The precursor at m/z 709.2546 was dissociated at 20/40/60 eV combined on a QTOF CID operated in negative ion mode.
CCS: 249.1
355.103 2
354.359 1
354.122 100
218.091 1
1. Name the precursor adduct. [2M-H]-
2. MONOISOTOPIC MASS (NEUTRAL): 355.1308
3. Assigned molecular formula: C17H17F4N3O
4. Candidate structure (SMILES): C1CCC(c2ncc(C(F)(F)F)[nH]2)CN1C(=O)c1ccc(C)c(F)c1
